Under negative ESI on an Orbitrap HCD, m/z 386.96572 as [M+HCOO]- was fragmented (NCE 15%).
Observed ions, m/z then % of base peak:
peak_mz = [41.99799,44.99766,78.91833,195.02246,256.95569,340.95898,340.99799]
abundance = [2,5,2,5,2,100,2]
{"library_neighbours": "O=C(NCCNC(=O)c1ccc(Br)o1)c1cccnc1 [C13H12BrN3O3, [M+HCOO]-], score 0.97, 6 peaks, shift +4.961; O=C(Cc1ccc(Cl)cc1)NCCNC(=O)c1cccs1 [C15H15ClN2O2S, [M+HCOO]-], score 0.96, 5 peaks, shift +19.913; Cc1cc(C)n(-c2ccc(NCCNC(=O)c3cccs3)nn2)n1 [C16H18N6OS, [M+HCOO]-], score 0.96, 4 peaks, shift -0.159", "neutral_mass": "341.9674", "formula": "C12H11BrN2O3S", "precursor_ion": "C13H12BrN2O5S-", "fragments": "340.95898 C12H10BrN2O3S-, 195.02246 C8H7N2O2S-", "name": "5-bromo-N-{2-[(2-thienylcarbonyl)amino]ethyl}-2-furamide", "smiles": "c1(Br)ccc(C(=O)NCCNC(=O)c2cccs2)o1"}
